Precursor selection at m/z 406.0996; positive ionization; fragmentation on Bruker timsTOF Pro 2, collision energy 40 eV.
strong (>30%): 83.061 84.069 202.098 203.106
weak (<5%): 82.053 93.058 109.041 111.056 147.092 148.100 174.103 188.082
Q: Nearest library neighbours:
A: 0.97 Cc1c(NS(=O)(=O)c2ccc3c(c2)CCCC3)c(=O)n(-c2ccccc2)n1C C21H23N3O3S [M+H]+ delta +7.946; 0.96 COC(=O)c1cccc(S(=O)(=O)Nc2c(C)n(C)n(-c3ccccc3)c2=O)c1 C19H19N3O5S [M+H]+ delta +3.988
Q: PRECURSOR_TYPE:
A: [M+H]+
Q: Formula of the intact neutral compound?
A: C19H20ClN3O3S
Q: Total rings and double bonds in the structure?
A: 11
Q: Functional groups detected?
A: sulfonamide, benzene ring, pyrazole, aryl chloride
Q: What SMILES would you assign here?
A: Cc1cc(S(=O)(=O)Nc2c(C)n(C)n(-c3ccccc3)c2=O)c(C)cc1Cl
